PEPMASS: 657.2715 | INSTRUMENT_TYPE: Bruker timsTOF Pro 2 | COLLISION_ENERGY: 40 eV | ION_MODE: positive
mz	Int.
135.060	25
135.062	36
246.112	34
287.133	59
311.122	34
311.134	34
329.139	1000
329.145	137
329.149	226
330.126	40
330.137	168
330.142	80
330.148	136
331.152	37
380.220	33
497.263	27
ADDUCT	[2M+H]+
NEUTRAL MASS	328.1336
PRECURSOR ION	C34H35F2N8O4+
FORMULA	C17H17FN4O2
RDBE	11
GROUPS	amide, lactam, benzene ring, pyrazole, aryl fluoride
SMILES	C1(c2ccc(F)cc2)CC1C(=O)Nc1cc2n(n1)CCN(C)C2=O
